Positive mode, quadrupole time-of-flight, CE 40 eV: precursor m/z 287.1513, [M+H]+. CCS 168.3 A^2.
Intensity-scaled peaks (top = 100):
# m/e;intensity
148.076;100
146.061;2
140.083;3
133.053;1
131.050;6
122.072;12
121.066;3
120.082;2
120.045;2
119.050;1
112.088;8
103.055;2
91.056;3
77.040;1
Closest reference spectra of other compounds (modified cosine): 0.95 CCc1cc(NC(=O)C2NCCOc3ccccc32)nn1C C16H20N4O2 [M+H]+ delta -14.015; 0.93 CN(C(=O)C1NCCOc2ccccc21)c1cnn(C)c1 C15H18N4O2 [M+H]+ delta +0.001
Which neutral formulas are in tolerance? C8H18N10S (+1.3 ppm), C15H18N4O2 (+3.7 ppm), C8H15FN10O (+9.1 ppm); 23 CHNOPSFCl formulas within 10 ppm
Formula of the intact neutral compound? C15H18N4O2
Top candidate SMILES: c1cccc2c1C(C(=O)Nc1cc(C)n(C)n1)NCCO2
